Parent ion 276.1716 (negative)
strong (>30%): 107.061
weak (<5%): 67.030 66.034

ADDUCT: [M-H]-
FORMULA: C15H23N3O2
GROUPS: urea, pyridine
SMILES: Cc1cc(NC(=O)NC2CC(C)(C)OC2(C)C)ccn1
INSTRUMENT: Orbitrap ID-X
COLLISION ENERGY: NCE 60
